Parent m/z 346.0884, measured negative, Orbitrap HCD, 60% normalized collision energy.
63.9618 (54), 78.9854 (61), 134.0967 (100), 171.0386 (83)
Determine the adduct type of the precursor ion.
[M+Cl]-
Mass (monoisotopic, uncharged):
311.1191
Possible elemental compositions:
C13H23F2NOS2 (+0.3 ppm), C15H21NO4S (-0.4 ppm), C16H14FN5O (+2.4 ppm), C10H16F3N5O3 (-4.9 ppm); 19 CHNOPSFCl formulas within 5 ppm
Determine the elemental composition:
C15H21NO4S
Report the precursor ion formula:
C15H21ClNO4S-
Major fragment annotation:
78.9854 CH3O2S-, 63.9618 O2S-
Structure, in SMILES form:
O=S1(=O)CCC(NC(=O)COc2ccc(C(C)C)cc2)C1
